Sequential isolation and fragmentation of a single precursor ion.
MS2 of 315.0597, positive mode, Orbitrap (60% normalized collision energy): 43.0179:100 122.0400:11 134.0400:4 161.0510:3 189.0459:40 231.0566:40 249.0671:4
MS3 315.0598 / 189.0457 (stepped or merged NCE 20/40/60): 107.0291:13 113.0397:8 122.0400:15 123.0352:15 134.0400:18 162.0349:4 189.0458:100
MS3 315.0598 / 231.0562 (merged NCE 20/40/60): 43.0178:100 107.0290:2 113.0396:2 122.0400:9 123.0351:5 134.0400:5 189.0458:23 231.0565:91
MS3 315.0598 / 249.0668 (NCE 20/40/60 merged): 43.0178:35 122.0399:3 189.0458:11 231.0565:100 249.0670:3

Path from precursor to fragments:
C16H12FN2O2S+, minus C6H6OS gives C10H6FN2O+
C16H12FN2O2S+, minus C4H4S gives C12H8FN2O2+
Q: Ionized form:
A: [M+H]+
Q: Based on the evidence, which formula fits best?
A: C16H11FN2O2S
Q: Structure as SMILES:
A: CC(=O)c1nn(-c2ccc(F)cc2)cc1C(=O)c1cccs1
